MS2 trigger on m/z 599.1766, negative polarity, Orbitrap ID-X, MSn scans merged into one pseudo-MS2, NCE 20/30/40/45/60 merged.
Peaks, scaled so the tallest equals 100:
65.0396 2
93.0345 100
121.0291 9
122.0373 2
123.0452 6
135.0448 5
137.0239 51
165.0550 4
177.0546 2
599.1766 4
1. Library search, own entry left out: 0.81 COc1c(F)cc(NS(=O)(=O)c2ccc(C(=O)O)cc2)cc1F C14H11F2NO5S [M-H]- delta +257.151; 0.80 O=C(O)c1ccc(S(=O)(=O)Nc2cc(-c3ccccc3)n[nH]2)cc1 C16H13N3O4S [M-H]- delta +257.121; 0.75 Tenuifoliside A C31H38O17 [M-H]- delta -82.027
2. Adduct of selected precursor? [M-H]-
3. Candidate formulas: C30H32O13 (-0.7 ppm), C22H40Cl2F2N2O8S (-2.0 ppm), C17H37Cl2F2N10O3PS (-2.5 ppm); 421 CHNOPSFCl formulas within 5 ppm
4. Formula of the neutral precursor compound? C30H32O13
5. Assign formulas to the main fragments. 137.0239 C7H5O3-, 135.0448 C8H7O2-, 123.0452 C7H7O2-, 121.0291 C7H5O2-, 93.0345 C6H5O-
6. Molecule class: Prenol lipids
7. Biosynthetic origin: Terpenoids / Monoterpenoids
8. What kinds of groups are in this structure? ester; phenol; alcohol; glycoside; benzene ring
9. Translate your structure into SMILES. CC12CC3(O)OC(O1)C1(COC(=O)c4ccc(O)cc4)C3CC21OC1OC(COC(=O)c2ccccc2)C(O)C(O)C1O
10. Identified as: Benzoyloxypaeoniflorin
